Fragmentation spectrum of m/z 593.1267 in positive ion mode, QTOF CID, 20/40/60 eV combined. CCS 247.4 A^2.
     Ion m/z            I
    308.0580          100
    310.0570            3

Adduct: [2M+Na]+
Formula: C13H11N5OS
